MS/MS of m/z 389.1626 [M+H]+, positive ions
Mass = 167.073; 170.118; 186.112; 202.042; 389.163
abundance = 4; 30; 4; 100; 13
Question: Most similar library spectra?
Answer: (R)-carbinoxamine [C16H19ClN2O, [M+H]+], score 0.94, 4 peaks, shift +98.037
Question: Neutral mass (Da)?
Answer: 388.1554
Question: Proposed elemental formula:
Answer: C21H25ClN2O3
Question: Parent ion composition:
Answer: C21H26ClN2O3+
Question: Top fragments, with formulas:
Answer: 202.042 C12H9ClN+; 186.112 C9H16NO3+; 170.118 C9H16NO2+; 167.073 C12H9N+
Question: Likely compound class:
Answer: Benzenoids > Benzene and substituted derivatives > Benzylethers
Question: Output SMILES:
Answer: O=C(O)CCCN1CCC(OC(c2ccc(Cl)cc2)c2ccccn2)CC1
Question: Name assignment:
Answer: Bepotastine
Question: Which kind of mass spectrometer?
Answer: Orbitrap ID-X
Question: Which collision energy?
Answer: 20% (normalized)
